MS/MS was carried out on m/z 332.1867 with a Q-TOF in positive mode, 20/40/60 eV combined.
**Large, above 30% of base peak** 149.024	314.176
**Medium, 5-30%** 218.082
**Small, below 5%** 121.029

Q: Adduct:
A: [M+H]+
Q: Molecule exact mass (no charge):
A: 331.1784
Q: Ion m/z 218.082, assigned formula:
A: C12H12NO3+
Q: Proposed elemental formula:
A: C19H25NO4
Q: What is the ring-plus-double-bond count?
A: 8
Q: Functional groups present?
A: amide, alcohol, benzene ring, pyrrolidine
Q: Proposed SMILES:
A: CC1(O)CCCCC1C1CCCN1C(=O)c1cccc2c1OCO2
Q: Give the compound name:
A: 2-[1-(1,3-dioxaindane-4-carbonyl)pyrrolidin-2-yl]-1-methylcyclohexan-1-ol
